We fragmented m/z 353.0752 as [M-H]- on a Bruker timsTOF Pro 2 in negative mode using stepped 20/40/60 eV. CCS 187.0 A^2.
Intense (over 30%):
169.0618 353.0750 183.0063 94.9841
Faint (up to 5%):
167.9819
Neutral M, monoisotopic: 354.0820. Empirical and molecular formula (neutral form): C14H18N4O3S2. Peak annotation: 183.0063 C7H7N2S2-, 169.0618 C7H9N2O3-. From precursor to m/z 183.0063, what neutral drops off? C7H10N2O3. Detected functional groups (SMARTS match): amide, thiophene, thiazole. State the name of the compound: N-(4-carbamoyloxan-4-yl)-2-(dimethylamino)thieno[2,3-d][1,3]thiazole-5-carboxamide. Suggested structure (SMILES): CN(C)c1nc2sc(C(=O)NC3(C(N)=O)CCOCC3)cc2s1.
